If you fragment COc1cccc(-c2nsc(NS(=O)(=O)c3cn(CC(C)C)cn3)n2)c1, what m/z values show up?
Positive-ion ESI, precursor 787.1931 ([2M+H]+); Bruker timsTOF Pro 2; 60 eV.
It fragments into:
84.081|24
125.108|117
187.053|1000
205.064|77
208.054|75
270.000|208
